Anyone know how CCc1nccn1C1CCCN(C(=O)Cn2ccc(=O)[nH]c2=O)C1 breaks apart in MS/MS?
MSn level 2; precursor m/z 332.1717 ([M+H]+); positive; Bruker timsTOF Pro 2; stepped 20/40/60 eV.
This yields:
82.029 = 26 | 84.081 = 97 | 97.076 = 12 | 125.035 = 18 | 153.030 = 7 | 236.103 = 4 | 332.173 = 100
